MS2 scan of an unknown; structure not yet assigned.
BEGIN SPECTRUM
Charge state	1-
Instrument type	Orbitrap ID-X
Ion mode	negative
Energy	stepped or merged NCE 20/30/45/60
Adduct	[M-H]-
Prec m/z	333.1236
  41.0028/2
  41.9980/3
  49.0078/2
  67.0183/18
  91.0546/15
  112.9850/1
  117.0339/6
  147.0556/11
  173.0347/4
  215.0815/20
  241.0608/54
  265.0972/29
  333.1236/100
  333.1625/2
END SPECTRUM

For [M-H]- the neutral molecule weighs 333.1236 + 1.0073 = 334.1309.
32 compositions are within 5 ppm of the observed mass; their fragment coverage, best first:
C20H18N2O3 -2.6 ppm, 100%
C10H16F2N8O3 -1.4 ppm, 97%
C11H20FN6O3P -2.9 ppm, 97%
C13H18N8OS -4.6 ppm, 85%
best_formula=C20H18N2O3 ppm_error=-2.6 rdbe=13
Explained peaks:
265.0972 C16H13N2O2-, loss of C4H4O
241.0608 C13H9N2O3-, loss of toluene (C7H8)
215.0815 C12H11N2O2-, loss of C8H6O
91.0546 C7H7-, loss of C13H10N2O3
67.0183 C4H3O-, loss of C16H14N2O2
Fragments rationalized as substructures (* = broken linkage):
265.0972 *C(=O)Nc1ccc(C)c(NC(=O)Cc2ccccc2)c1
241.0608 *C(=O)Nc1cc(NC(=O)c2ccco2)ccc1C
215.0815 *Nc1cc(NC(=O)c2ccco2)ccc1C
91.0546 *Cc1ccccc1
So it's c1(NC(=O)c2ccco2)ccc(C)c(NC(=O)Cc2ccccc2)c1, which fits C20H18N2O3.
